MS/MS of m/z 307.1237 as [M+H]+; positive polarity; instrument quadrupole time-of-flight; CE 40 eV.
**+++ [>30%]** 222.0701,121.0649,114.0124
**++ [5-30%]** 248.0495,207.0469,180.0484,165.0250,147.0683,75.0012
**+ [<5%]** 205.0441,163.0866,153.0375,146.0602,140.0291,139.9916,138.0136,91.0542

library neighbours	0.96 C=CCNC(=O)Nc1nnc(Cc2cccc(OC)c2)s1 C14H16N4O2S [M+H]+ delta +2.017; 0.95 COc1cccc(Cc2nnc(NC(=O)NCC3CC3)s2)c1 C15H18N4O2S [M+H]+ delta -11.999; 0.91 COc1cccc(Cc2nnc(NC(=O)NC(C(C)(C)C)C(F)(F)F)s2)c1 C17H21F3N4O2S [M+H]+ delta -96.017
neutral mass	306.1150
formula	C14H18N4O2S
fragments	248.0495 C11H10N3O2S+, 222.0701 C10H12N3OS+, 121.0649 C8H9O+, 114.0124 C3H4N3S+, 91.0542 C7H7+
smiles	N(C(=O)Nc1nnc(Cc2cccc(OC)c2)s1)C(C)C
